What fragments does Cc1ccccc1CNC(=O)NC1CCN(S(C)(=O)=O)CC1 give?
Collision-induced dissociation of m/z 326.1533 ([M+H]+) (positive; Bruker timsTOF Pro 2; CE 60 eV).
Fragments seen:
• 84.0810,1.00 [C5H10N+]
• 105.0706,0.94 [C8H9+]
• 77.0390,0.29 [C6H5+]
• 79.0543,0.21 [C6H7+]
• 103.0546,0.17 [C8H7+]
• 108.0119,0.14 [C2H6NO2S+]
• 82.0653,0.11 [C5H8N+]
• 83.0733,0.08 [C5H9N+]
• 162.0602,0.06 [C6H12NO2S+]
• 78.9847,0.04 [CH3O2S+]
• 68.0497,0.03 [C4H6N+]
• 67.0416,0.02 [C4H5N+]
Collision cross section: 171.8
